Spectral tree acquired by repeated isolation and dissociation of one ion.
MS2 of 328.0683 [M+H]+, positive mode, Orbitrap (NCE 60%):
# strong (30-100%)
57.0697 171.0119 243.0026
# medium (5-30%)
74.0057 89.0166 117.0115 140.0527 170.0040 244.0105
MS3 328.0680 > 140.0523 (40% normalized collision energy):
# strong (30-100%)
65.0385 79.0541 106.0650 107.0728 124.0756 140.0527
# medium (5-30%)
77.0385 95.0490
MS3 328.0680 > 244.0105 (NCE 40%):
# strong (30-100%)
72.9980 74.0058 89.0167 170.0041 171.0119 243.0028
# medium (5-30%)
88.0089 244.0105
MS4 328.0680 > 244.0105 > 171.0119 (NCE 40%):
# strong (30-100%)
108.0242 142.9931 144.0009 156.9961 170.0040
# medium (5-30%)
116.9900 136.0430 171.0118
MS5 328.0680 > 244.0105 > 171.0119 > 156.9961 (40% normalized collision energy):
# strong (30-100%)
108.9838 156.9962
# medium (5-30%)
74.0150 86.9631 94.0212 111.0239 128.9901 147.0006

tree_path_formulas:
C14H16ClFN3OS+ -(C7H6ClFN2O)-> C7H10NS+
C14H16ClFN3OS+ -(C5H8O)-> C9H8ClFN3S+
{"formula": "C14H15ClFN3OS", "smiles": "CC(C)(C)C(=O)c1sc(Nc2ccc(F)c(Cl)c2)nc1N"}
